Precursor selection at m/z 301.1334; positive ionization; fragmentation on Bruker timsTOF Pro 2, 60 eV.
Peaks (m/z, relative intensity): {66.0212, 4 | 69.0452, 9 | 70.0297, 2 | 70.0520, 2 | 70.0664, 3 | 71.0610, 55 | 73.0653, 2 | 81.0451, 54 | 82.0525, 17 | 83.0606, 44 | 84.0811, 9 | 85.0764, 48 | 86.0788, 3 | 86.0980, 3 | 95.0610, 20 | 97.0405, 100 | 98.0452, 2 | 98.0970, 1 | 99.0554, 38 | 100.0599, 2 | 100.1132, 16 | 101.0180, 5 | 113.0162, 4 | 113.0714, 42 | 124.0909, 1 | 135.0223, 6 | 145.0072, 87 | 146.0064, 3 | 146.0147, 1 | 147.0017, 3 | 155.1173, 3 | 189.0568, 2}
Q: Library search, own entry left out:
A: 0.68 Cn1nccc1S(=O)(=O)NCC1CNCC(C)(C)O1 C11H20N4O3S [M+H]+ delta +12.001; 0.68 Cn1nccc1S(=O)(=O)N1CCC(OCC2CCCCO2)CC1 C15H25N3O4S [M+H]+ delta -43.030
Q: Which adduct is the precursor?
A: [M+H]+
Q: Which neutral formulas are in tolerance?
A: C20H16N2O (-0.5 ppm), C12H20N4O3S (+1.7 ppm), C10H22F2N4S2 (+2.4 ppm); 37 CHNOPSFCl formulas within 10 ppm
Q: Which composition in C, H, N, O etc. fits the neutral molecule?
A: C12H20N4O3S
Q: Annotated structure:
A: CC(C)CN1CCN(S(=O)(=O)c2ccnn2C)CC1=O
